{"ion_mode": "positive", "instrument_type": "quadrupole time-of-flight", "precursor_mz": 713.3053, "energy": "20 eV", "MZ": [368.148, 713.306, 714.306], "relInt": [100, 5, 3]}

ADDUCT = [2M+Na]+
FORMULA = C19H23NO5
PRECURSOR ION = C38H46N2NaO10+
